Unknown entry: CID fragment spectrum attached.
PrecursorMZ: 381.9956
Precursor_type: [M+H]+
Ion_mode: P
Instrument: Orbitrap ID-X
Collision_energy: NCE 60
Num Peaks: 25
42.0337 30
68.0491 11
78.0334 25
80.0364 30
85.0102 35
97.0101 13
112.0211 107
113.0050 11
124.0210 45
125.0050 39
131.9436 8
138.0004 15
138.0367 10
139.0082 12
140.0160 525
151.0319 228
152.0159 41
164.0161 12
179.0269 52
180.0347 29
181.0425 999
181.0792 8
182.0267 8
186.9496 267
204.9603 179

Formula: C13H12BrN5O2S
Smiles: Cc1cc2c(=O)n(NC(=O)c3nn(C)cc3Br)c(C)nc2s1
